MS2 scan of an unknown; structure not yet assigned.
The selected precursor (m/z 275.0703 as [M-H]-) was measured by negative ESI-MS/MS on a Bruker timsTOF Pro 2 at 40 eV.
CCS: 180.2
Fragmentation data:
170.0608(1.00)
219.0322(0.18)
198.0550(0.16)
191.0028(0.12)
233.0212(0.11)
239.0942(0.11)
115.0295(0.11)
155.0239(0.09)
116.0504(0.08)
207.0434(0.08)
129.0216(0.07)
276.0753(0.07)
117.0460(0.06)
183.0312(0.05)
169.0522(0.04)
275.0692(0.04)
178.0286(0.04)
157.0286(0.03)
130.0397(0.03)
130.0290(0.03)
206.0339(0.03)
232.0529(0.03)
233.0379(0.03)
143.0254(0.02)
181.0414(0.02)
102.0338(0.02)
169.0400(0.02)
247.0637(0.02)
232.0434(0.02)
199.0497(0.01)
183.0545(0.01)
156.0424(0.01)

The [M-H]- assignment implies a neutral mass of 275.0703 + 1.0073 = 276.0776 Da.
A 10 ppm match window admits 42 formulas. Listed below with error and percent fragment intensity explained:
C12H13N4O2P -0.1 ppm, 84%
C13H13ClN4O -0.8 ppm, 86%
C11H9FN6O2 +1.7 ppm, 85%
C14H8N6O +5.9 ppm, 82%
C6H18ClN4O4P +7.8 ppm, 85%
While C13H13ClN4O and C11H9FN6O2 explain an equal share of the peaks, the assignment goes to C13H13ClN4O (-0.8 ppm, RDBE 9).
So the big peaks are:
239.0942 C13H11N4O-, loss of hydrogen chloride (ClH)
207.0434 C9H8ClN4-, loss of C4H4O
198.0550 C10H6N4O-, loss of C3H6Cl
183.0312 C9H3N4O-, loss of C4H9Cl
169.0522 C9H5N4-, loss of C4H7ClO
Annotation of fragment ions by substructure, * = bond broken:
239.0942 *c1cc(NC(=O)C2CC2)ccc1-c1n[nH]c(C)n1
207.0434 *Nc1ccc(-c2n[nH]c(C)n2)c(Cl)c1
198.0550 *C(=O)Nc1ccc(-c2n[nH]c(C)n2)c(*)c1
169.0522 *Nc1ccc(-c2n[nH]c(C)n2)c(*)c1
The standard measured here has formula C13H13ClN4O and structure Cc1nc(-c2ccc(NC(=O)C3CC3)cc2Cl)n[nH]1.
